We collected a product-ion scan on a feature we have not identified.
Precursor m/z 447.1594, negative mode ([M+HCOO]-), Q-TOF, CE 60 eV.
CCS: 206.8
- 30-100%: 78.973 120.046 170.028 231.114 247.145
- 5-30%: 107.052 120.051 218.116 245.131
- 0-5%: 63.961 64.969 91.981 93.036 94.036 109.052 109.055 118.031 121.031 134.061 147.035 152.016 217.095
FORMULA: C21H26N2O4S
SMILES: COc1ccc(CNC(=O)C2CCN(S(=O)(=O)Cc3ccccc3)CC2)cc1
